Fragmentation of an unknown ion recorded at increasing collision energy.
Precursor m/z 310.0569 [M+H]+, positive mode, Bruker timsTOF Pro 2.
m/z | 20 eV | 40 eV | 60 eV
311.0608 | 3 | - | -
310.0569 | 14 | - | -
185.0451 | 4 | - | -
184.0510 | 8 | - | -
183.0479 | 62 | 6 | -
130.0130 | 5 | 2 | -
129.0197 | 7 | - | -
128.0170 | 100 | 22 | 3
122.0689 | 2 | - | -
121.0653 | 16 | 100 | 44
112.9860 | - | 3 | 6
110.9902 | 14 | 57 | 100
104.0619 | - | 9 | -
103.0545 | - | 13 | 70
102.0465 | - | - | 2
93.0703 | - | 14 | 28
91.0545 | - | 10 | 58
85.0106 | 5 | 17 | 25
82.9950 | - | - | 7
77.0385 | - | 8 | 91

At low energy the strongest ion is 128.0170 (C5H6NOS+), but at high energy 110.9902 (C5H3OS+) outgrows it.
fragments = 183.0479 C9H11O2S+; 128.0170 C5H6NOS+; 110.9902 C5H3OS+; 103.0545 C8H7+; 91.0545 C7H7+; 85.0106 C4H5S+; 77.0385 C6H5+
formula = C14H15NO3S2
smiles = CC(NC(=O)c1cccs1)c1ccc(S(C)(=O)=O)cc1
